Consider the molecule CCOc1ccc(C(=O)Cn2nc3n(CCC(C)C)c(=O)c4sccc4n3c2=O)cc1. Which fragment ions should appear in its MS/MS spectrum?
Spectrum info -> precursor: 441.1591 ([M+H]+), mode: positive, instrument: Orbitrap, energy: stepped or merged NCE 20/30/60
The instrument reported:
291.0906,1.00[C13H15N4O2S+] 151.9801,0.53 221.0127,0.49[C8H5N4O2S+] 194.0019,0.11 148.0392,0.10 441.1593,0.09[C22H25N4O4S+] 107.0491,0.08[C7H7O+] 150.9961,0.05
